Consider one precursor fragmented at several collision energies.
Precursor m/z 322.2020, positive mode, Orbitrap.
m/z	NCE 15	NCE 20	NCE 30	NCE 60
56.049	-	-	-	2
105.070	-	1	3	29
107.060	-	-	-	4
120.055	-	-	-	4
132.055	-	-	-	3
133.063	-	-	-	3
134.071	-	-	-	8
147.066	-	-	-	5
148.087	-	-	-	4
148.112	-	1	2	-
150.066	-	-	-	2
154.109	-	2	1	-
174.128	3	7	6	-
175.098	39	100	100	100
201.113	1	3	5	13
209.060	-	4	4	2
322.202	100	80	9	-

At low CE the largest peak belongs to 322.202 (C19H24N5+); by high CE, 175.098 (C9H11N4+) is largest.
Question: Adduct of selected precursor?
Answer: [M+H]+
Question: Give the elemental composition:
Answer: C19H23N5
Question: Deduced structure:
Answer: Cc1cc2c(N3CCN(CCc4ccccc4)CC3)nccn2n1
